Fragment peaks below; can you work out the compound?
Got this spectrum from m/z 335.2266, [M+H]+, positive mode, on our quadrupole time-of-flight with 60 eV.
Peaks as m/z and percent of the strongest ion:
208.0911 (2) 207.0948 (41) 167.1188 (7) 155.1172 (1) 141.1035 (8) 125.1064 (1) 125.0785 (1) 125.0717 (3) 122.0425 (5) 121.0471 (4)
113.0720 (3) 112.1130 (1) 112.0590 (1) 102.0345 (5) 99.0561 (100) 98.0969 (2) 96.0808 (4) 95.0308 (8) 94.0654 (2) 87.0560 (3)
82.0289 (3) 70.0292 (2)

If [M+H]+ is correct, the neutral compound is 335.2266 - 1.0073 = 334.2193 Da.
10 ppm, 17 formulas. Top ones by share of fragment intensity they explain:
C10H26N10O3 +1.2 ppm, 97%
C16H32FN2O2P +2.3 ppm, 93%
C15H28F2N4O2 +3.9 ppm, 99%
C18H27FN4O +7.3 ppm, 94%
Most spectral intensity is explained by C15H28F2N4O2; it sits at +3.9 ppm with RDBE 3.
The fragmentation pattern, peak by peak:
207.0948 C8H13F2N2O2+, loss of C7H16N2
141.1035 C7H13N2O+, loss of C8H16F2N2O
122.0425 C4H6F2NO+, loss of C11H23N3O
121.0471 C5H7F2O+, loss of C10H22N4O
113.0720 C5H9N2O+, loss of C10H20F2N2O
102.0345 C4H5FNO+, loss of C11H24FN3O
99.0561 C4H7N2O+, loss of C11H22F2N2O
96.0808 C6H10N+, loss of C9H19F2N3O2
95.0308 C3H5F2O+, loss of C12H24N4O
Pieces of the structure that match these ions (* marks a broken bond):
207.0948 *CCNC(=O)N1CC(OCC(F)F)C1
121.0471 *CC(C*)OCC(F)F
113.0720 *CNC(=O)N1CC(*)C1
99.0561 *NC(=O)N1CC(*)C1
Our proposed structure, CN1CCN(CCNC(=O)N2CC(OCC(F)F)C2)CC1(C)C, matches the formula C15H28F2N4O2.
